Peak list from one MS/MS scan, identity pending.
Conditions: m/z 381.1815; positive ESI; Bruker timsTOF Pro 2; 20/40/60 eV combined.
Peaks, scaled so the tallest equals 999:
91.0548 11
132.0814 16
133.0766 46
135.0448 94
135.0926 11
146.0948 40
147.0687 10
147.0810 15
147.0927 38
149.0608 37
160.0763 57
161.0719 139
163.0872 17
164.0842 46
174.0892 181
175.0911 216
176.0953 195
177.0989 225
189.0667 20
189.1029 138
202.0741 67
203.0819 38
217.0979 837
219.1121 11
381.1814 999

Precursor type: [M+H]+
Neutral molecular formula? C22H24N2O4
Q: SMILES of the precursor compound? CN1C(=O)CCc2cc(NC(=O)COc3cccc4c3OC(C)(C)C4)ccc21
